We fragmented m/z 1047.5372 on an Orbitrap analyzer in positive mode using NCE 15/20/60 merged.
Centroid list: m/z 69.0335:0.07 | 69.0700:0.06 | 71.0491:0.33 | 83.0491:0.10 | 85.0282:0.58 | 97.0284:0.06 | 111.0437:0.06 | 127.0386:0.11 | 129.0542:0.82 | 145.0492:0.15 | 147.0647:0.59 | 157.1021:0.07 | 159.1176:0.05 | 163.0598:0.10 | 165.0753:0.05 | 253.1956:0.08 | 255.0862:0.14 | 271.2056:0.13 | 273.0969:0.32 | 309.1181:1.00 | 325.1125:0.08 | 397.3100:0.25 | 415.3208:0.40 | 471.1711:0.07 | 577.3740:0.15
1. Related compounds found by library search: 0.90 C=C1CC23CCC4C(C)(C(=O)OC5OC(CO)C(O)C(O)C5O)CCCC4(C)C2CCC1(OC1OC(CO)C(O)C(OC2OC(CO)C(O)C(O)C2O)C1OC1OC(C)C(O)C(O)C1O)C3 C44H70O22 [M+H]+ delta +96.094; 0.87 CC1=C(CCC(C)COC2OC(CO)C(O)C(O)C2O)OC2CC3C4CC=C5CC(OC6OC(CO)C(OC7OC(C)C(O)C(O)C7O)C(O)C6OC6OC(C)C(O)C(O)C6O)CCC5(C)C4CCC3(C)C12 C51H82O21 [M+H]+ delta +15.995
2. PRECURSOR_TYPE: [M+H]+
3. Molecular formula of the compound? C51H82O22
4. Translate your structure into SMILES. CC1CCC2(OC1)OC1CC3C4CC=C5CC(OC6OC(CO)C(OC7OC(CO)C(O)C(OC8OC(CO)C(O)C(O)C8O)C7O)C(O)C6OC6OC(C)C(O)C(O)C6O)CCC5(C)C4CCC3(C)C1C2C
5. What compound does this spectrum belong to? Zingiberen newsaponin
